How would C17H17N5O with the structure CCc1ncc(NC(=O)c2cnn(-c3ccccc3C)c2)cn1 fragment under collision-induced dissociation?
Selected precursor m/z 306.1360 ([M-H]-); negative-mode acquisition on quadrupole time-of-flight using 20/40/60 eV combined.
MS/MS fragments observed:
strong (>30%): 122.071 157.077 306.136
medium (5-30%): 107.048
CCS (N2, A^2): 189.3
